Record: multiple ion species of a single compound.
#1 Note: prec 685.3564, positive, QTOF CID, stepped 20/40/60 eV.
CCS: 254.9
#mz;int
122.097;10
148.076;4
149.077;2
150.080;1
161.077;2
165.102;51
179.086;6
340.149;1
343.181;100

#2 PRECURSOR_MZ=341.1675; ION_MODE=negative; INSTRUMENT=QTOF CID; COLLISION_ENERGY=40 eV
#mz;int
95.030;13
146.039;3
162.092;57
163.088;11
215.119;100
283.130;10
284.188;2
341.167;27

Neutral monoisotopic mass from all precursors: 342.1746 from 685.3564 as [2M+H]+, 342.1748 from 341.1675 as [M-H]-.
1. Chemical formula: C20H23FN2O2
2. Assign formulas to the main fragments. from the [2M+H]+ precursor, 343.181 C20H24FN2O2+, 179.086 C11H12FO+, 165.102 C9H13N2O+, 148.076 C9H10NO+, 122.097 C8H12N+
3. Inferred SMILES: CN(C)c1cccc(C(=O)NC2(c3cccc(F)c3)CCOCC2)c1
4. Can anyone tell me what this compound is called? 3-(dimethylamino)-N-[4-(3-fluorophenyl)oxan-4-yl]benzamide
